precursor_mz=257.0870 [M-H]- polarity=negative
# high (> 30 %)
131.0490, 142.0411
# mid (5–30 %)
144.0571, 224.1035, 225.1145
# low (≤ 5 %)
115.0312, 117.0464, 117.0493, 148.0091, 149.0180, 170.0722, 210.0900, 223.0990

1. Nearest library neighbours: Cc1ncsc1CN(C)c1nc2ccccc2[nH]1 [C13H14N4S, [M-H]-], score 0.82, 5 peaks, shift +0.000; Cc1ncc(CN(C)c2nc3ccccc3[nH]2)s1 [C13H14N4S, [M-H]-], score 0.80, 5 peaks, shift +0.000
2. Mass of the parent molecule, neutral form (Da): 258.0939
3. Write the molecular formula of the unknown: C13H14N4S
4. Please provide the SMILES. N(Cc1csc(CC)n1)c1nc2ccccc2[nH]1
5. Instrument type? Bruker timsTOF Pro 2
6. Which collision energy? 40 eV
7. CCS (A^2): 164.8
